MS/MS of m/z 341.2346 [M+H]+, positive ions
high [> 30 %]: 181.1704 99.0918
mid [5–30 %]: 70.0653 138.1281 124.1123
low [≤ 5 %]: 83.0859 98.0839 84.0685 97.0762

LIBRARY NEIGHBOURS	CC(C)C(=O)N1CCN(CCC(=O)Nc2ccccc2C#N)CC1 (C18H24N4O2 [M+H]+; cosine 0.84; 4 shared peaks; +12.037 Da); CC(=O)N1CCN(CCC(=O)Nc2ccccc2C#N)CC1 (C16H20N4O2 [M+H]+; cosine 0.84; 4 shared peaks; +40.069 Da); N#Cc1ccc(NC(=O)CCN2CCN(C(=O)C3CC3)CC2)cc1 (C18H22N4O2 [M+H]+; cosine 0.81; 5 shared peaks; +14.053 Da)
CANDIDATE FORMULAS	C20H28N4O (+3.0 ppm), C10H26F2N10O (+4.1 ppm), C19H32O5 (+6.9 ppm); 20 CHNOPSFCl formulas within 10 ppm
FORMULA	C20H28N4O
FRAGMENTS	181.1704 C11H21N2+; 138.1281 C9H16N+; 124.1123 C8H14N+; 99.0918 C5H11N2+; 83.0859 C6H11+; 70.0653 C4H8N+
SMILES	c1(C#N)ccc(NC(=O)CCN2CCN(C3CCCCC3)CC2)cc1
INSTRUMENT	Bruker timsTOF Pro 2
COLLISION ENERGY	40 eV
CCS	197.3
